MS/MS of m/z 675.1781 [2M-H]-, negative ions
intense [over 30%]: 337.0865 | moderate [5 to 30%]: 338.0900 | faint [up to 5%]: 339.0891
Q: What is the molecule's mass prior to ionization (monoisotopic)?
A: 338.0936
Q: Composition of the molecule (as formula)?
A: C15H18N2O5S
Q: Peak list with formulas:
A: 337.0865 C15H17N2O5S-
Q: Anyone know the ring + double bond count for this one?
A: 8
Q: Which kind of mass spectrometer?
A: Bruker timsTOF Pro 2
Q: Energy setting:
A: 20 eV
Q: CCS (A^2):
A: 235.3
